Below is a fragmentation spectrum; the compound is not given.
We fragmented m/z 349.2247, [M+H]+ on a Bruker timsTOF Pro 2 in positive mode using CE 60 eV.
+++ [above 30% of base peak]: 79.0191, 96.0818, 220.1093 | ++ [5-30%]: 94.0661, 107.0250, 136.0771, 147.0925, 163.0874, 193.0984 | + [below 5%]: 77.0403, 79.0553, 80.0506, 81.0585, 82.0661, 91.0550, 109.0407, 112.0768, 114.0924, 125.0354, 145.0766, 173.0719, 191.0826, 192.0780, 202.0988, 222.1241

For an [M+H]+ ion, the uncharged species has mass 349.2247 - 1.0073 = 348.2174 Da.
Tolerance 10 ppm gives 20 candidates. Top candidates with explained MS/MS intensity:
C11H28N10OS +1.7 ppm, 85%
C18H28N4O3 +3.7 ppm, 100%
C16H30F2N4S +4.3 ppm, 75%
Going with C18H28N4O3 here - most fragments fit it, +3.7 ppm off, RDBE 7.
Diagnostic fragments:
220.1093 C11H14N3O2+, loss of C7H15NO
193.0984 C10H13N2O2+, loss of C8H16N2O
163.0874 C9H11N2O+, loss of C9H18N2O2
147.0925 C9H11N2+, loss of C9H18N2O3
136.0771 C8H10NO+, loss of C10H19N3O2
107.0250 C5H3N2O+, loss of C13H26N2O2
96.0818 C6H10N+, loss of C12H19N3O3
94.0661 C6H8N+, loss of C12H21N3O3
79.0191 C5H3O+, loss of C13H26N4O2
These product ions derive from C1CC2(CCN1C(=O)CC(C)(C)C)Cn1nc(C(=O)NC)cc1CO2, molecular formula C18H28N4O3.
